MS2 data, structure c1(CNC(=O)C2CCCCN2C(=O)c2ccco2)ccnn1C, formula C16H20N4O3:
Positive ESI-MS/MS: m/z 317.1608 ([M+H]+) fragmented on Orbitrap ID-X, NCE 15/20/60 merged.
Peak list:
>30% at m/z 95.0125 [C5H3O2+] 178.0864 [C10H12NO2+] 206.0813 [C11H12NO3+].
